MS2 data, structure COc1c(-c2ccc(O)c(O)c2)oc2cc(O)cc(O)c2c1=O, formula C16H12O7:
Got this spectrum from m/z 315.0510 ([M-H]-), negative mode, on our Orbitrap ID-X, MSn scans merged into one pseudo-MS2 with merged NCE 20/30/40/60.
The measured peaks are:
300.0257 1000 C15H8O7-
315.0492 600 C16H11O7-
271.0232 566 C14H7O6-
255.0286 251 C14H7O5-
243.0286 163
199.0394 71
227.0341 67
108.0215 63 C6H4O2-
148.0164 61 C8H4O3-
215.0343 53
171.0450 42
211.0394 35
201.0187 34
107.0137 33 C6H3O2-
187.0396 29
143.0502 25
